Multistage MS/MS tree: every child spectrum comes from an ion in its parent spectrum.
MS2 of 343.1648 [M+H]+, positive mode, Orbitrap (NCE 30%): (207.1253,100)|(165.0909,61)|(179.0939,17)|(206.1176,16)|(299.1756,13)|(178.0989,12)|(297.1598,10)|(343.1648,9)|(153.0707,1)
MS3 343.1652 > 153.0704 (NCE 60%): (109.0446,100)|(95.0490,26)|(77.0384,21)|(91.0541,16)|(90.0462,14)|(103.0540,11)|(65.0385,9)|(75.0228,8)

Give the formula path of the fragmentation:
C19H23N2O4+ -(C7H14N2O4)-> C12H9+
{"formula": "C19H22N2O4", "smiles": "COc1cc2c(cc1OC)CCN(C(C(=O)O)c1cccnc1)CC2"}
